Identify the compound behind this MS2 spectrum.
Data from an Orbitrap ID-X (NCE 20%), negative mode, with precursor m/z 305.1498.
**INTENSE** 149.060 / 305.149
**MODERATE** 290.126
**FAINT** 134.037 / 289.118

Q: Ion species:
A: [M-H]-
Q: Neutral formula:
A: C16H22N2O4
Q: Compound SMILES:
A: COc1cc(C=CC(=O)NCCCCNC(C)=O)ccc1O
Q: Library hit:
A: (E)-N-(4-acetamidobutyl)-3-(4-hydroxy-3-methoxyphenyl)prop-2-enamide
